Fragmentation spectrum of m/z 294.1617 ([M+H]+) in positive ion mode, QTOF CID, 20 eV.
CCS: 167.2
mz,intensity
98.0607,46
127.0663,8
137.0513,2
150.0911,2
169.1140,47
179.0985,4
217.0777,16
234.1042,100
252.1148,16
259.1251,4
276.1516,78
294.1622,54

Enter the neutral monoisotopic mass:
293.1540
Which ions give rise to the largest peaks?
276.1516 C15H19FN3O+, 259.1251 C15H16FN2O+, 252.1148 C12H15FN3O2+, 234.1042 C12H13FN3O+, 217.0777 C12H10FN2O+, 169.1140 C9H14FN2+, 127.0663 C6H8FN2+, 98.0607 C5H8NO+
Which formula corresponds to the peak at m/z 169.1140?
C9H14FN2+
Which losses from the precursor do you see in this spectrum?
H2O (water) to 276.1516, C3H6 (propene) to 252.1148
Molecular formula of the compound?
C15H20FN3O2
Detected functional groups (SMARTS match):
amide, lactam, aniline nitrogen, benzene ring, aryl fluoride
Inferred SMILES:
CC(C)Nc1cccc(F)c1NC(=O)C1CCCC(=O)N1
